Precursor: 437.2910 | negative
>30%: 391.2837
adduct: [M+HCOO]-
formula: C24H40O4
np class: Terpenoids / Steroids
smiles: CC(CCC(=O)O)C1CCC2C3CCC4CC(O)CCC4(C)C3CC(O)C12C
name: Deoxycholic acid
main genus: Homo
instrument: Orbitrap ID-X
collision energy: NCE 15
